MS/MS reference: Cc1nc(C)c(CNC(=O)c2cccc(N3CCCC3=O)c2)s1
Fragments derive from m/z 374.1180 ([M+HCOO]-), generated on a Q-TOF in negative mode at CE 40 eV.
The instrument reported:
5-30%: [328.113; 270.123; 260.077]
30-100%: [287.087; 203.082]
